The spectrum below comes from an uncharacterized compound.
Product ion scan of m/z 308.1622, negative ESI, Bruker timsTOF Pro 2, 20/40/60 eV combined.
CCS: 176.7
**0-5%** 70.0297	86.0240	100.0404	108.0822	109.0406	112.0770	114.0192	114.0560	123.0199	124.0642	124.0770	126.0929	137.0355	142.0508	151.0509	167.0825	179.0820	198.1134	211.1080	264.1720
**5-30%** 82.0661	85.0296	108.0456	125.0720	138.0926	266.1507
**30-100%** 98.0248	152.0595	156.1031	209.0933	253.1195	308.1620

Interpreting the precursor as [M-H]- gives M = 308.1622 + 1.0073, i.e. 309.1695 Da.
Searched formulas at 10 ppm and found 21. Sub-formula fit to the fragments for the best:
C15H23N3O4 +2.0 ppm, 100%
C10H24ClN7O2 +4.8 ppm, 93%
C9H24N7O3P +5.3 ppm, 98%
We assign C15H23N3O4, which fits the MS/MS peaks best (+2.0 ppm; RDBE = 6).
Breaking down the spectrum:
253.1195 C12H17N2O4-, loss of C3H5N
209.0933 C10H13N2O3-, loss of C5H9NO
156.1031 C8H14NO2-, loss of C7H8N2O2
152.0595 C7H8N2O2-, loss of C8H14NO2
108.0456 C6H6NO-, loss of C9H16N2O3
98.0248 C4H4NO2-, loss of C11H18N2O2
85.0296 C4H5O2-, loss of C11H17N3O2
The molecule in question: N-(3-ethyl-5-methyl-1,2-oxazol-4-yl)-7-methyl-2,6-dioxa-9-azaspiro[4.5]decane-9-carboxamide (C15H23N3O4), SMILES C1(C)CN(C(=O)Nc2c(CC)noc2C)CC2(CCOC2)O1.
